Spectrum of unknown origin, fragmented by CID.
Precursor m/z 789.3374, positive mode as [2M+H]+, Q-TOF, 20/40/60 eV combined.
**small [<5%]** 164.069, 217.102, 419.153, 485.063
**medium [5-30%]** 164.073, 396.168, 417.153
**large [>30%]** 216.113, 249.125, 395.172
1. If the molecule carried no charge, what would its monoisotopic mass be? 394.1641
2. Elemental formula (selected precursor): C42H45N8O8+
3. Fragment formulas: 395.172 C21H23N4O4+, 249.125 C13H17N2O3+, 216.113 C12H14N3O+
4. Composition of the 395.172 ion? C21H23N4O4+
5. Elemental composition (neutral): C21H22N4O4
6. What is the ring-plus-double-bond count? 13
7. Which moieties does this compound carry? amide; tertiary amine; nitrile; benzene ring
8. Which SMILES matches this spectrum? c1(NC(=O)CN(CC)CC(=O)Nc2cccc(C#N)c2)ccc2c(c1)OCCO2
